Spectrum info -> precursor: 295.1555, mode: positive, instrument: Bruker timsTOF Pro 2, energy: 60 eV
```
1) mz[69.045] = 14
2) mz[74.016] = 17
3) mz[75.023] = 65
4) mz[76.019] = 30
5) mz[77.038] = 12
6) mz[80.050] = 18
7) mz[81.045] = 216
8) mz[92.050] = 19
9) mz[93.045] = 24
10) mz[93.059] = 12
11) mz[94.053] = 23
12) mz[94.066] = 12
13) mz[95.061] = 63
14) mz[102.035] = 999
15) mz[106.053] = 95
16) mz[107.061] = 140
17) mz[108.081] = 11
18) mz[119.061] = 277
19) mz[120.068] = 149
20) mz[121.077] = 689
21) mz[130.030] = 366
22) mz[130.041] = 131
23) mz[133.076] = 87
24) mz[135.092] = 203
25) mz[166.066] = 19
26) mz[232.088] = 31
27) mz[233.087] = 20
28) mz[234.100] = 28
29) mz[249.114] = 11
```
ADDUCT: [M+H]+
FORMULA: C17H18N4O
PRECURSOR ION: C17H19N4O+
NAME: 4-cyano-N-({5H,6H,7H,8H-imidazo[1,2-a]pyridin-7-yl}methyl)-N-methylbenzamide
SMILES: c1(C(=O)N(C)CC2CCn3ccnc3C2)ccc(C#N)cc1
